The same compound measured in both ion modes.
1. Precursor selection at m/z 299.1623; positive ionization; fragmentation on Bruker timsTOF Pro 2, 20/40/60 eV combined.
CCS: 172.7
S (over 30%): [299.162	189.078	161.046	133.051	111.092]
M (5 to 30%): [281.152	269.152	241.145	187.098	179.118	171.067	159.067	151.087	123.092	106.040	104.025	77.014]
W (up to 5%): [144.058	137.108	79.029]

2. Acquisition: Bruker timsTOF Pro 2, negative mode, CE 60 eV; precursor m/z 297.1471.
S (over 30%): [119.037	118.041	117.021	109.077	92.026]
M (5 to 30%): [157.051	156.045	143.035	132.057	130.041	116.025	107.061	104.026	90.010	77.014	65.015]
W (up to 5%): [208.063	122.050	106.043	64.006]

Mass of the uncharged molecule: 298.1550 from 299.1623 as [M+H]+, 298.1544 from 297.1471 as [M-H]-.
What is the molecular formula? C15H18N6O. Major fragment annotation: from the [M+H]+ precursor, 189.078 C9H9N4O+, 161.046 C7H5N4O+, 133.051 C6H5N4+, 123.092 C7H11N2+, 111.092 C6H11N2+. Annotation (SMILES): c1nc(C#N)cnc1NC1CCOC1c1c(C)nn(C)c1C. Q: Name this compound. 5-{[(2R,3S)-2-(1,3,5-trimethyl-1H-pyrazol-4-yl)oxolan-3-yl]amino}pyrazine-2-carbonitrile.
